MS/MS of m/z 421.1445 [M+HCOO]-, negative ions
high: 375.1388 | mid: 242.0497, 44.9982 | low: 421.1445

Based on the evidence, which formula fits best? C19H24N2O4S. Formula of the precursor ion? C20H25N2O6S-. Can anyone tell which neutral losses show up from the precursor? CH2O2 (formic acid from the adduct) to 375.1388. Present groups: amide; sulfone; benzene ring. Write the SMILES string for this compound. O=C(NCC(=O)N1CCCc2ccccc21)C1CC12CCS(=O)(=O)CC2. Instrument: Orbitrap ID-X. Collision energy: NCE 15%.
